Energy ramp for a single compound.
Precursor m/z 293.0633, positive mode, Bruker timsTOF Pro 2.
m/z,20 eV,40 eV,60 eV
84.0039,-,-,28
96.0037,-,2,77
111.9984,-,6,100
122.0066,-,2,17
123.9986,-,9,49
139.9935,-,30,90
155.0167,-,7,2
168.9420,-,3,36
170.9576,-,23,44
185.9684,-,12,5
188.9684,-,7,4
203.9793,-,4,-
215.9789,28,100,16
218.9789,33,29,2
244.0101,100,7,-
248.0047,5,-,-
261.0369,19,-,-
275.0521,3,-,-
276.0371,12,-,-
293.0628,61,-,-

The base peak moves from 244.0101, C9H10NO3S2+, at the lowest energy to 111.9984, C5H4OS+, at the highest.
Adduct: [M+H]+. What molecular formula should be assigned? C10H16N2O4S2. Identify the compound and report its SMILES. COC(=O)c1scc(C)c1S(=O)(=O)NCCCN.
